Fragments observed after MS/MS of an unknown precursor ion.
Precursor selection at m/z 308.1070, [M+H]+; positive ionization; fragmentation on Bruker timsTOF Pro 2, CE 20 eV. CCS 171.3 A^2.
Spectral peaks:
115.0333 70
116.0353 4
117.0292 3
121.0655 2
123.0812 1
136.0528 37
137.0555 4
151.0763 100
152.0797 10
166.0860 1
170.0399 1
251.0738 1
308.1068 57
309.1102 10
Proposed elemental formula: C14H17N3O3S. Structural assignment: c1ccc(CNC(=O)c2snnc2CC)c(OC)c1OC.
